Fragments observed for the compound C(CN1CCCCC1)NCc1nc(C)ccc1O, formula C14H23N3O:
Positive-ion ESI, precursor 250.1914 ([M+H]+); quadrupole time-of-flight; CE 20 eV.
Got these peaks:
{"mz": [112.112, 122.060, 129.139, 165.103, 250.192],
 "intensity": [100, 10, 17, 17, 21],
 "annotation": ["C7H14N+", "C7H8NO+", "C7H17N2+", "C9H13N2O+", "C14H24N3O+"]}
Ion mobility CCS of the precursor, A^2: 156.8
